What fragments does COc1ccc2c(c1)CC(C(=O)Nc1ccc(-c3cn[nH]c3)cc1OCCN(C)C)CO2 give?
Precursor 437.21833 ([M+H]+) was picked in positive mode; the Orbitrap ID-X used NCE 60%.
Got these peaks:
44.04935 3 C2H6N+
70.06481 6 C4H8N+
72.08040 100 C4H10N+
